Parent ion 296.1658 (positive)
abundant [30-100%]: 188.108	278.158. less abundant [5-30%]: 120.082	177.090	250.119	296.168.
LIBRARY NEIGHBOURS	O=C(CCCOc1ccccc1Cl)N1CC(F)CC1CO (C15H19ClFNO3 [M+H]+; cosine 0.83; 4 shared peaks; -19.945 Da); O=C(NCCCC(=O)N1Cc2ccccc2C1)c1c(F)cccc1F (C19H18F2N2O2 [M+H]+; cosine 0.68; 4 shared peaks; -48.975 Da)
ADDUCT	[M+H]+
FORMULA	C16H22FNO3
FRAGMENTS	278.158 C16H21FNO2+, 188.108 C9H15FNO2+, 120.082 C5H11FNO+
NEUTRAL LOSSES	H2O (water) to 278.158
SMILES	Cc1ccc(OCCCC(=O)N2CC(F)CC2CO)cc1
INSTRUMENT	Bruker timsTOF Pro 2
COLLISION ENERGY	20 eV
CCS	163.3
